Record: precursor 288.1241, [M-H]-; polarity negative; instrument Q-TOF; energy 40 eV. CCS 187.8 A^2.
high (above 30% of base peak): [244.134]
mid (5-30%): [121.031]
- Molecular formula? C16H19NO4
- Neutral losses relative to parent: CO2 (carbon dioxide) to 244.134
- Common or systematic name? 4-{6-oxa-9-azaspiro[4.5]decane-9-carbonyl}benzoic acid
- What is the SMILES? O=C(O)c1ccc(C(=O)N2CCOC3(CCCC3)C2)cc1
